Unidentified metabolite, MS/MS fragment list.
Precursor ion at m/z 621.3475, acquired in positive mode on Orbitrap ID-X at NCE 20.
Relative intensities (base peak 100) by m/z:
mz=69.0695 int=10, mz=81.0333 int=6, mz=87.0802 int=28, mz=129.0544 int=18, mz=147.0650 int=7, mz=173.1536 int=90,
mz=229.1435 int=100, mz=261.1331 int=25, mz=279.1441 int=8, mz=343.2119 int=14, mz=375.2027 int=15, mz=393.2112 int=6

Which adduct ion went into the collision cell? [M+H-H2O]+. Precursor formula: C30H53O13+. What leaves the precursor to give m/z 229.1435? C18H32O9. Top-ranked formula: C30H54O14. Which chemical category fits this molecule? Organic acids and derivatives > Peptidomimetics > Depsipeptides. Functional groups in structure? ester, alcohol. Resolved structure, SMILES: CCC(C)C(O)C(=O)OC(C(=O)OC(C(=O)OC(C(=O)OCC(O)C(O)C(O)C(O)CO)C(C)CC)C(C)CC)C(C)CC.
